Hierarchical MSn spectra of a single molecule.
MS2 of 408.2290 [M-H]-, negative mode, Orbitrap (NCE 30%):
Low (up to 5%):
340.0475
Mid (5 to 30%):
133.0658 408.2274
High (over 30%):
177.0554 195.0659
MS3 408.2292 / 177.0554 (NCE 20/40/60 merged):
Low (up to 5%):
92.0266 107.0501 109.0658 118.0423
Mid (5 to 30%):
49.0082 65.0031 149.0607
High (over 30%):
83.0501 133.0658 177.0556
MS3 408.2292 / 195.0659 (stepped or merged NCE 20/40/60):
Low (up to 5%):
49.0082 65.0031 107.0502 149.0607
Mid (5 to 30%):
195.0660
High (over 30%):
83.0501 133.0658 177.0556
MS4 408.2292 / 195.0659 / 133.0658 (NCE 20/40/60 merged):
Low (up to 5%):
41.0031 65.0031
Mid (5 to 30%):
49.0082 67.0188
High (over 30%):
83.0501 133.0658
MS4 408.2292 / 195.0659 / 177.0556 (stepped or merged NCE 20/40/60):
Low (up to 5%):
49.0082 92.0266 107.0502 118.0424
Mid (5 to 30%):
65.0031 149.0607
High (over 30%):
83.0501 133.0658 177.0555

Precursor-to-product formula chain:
C24H30N3O3-, minus C14H21N3 gives C10H9O3-
Give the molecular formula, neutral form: C24H31N3O3
What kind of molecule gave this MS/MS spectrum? Benzenoids > Benzene and substituted derivatives > Benzoic acids and derivatives
Putative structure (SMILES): C1CN(C)CCN1Cc1ccc2c(c1)CN(C(=O)c1cc(C(C)C)c(O)cc1O)C2
Which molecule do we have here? Onalespib
